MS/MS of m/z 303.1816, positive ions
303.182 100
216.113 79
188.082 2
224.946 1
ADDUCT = [M+H]+
NEUTRAL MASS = 302.1743
FORMULA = C16H22N4O2
PRECURSOR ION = C16H23N4O2+
FRAGMENTS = 216.113 C12H14N3O+
SMILES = Cc1ccn2cc(C(=O)NCCCN3CCOCC3)nc2c1
INSTRUMENT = Orbitrap ID-X
COLLISION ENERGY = 20% (normalized)
